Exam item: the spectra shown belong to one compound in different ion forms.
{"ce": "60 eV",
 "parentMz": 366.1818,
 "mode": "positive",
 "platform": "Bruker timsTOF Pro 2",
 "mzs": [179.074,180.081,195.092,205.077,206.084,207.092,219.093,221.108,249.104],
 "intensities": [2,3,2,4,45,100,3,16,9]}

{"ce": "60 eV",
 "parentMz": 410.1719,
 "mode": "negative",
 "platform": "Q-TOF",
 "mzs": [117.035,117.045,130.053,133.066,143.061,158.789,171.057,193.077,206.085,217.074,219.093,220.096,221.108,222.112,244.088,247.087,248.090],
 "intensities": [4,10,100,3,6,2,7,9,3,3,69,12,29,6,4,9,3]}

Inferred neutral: 365.1745 from 366.1818 as [M+H]+; 365.1737 from 410.1719 as [M+HCOO]-
Suggest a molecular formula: C21H23N3O3. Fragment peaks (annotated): from the [M+H]+ precursor, 249.104 C16H13N2O+, 221.108 C15H13N2+, 207.092 C14H11N2+, 206.084 C14H10N2+, 205.077 C14H9N2+. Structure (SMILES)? O=C(CCc1nc2ccccc2n1-c1ccccc1)NC1(CO)CCOC1.
